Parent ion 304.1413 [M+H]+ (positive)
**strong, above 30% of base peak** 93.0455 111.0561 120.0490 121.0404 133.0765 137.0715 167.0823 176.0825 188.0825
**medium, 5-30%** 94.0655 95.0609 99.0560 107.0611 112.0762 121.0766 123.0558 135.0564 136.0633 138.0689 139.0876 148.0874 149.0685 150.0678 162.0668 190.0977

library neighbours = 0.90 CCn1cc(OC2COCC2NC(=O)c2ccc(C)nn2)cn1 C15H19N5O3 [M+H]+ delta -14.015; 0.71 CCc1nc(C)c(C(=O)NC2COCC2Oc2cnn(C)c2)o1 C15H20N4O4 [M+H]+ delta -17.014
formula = C14H17N5O3
smiles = Cc1ccc(C(=O)NC2COCC2Oc2cnn(C)c2)nn1
name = 6-methyl-N-[(3S,4S)-4-[(1-methyl-1H-pyrazol-4-yl)oxy]oxolan-3-yl]pyridazine-3-carboxamide
instrument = Bruker timsTOF Pro 2
collision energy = 40 eV
ccs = 168.3
